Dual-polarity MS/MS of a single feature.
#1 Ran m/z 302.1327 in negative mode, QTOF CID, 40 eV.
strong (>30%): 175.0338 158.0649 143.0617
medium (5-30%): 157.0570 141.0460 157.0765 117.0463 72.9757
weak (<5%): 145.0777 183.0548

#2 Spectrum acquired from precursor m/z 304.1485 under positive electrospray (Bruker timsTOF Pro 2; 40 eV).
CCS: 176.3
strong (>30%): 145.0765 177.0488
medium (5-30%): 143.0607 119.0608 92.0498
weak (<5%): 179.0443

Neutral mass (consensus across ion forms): 303.1400 from 302.1327 as [M-H]-; 303.1412 from 304.1485 as [M+H]+
FORMULA	C16H21N3OS
FRAGMENTS	from the [M-H]- precursor, 175.0338 C9H7N2S-, 158.0649 C7H12NOS-, 157.0570 C7H11NOS-, 143.0617 C9H7N2-, 117.0463 C7H5N2-
SMILES	CC(SCC(=O)NC1CCCC1)c1nc2ccccc2[nH]1
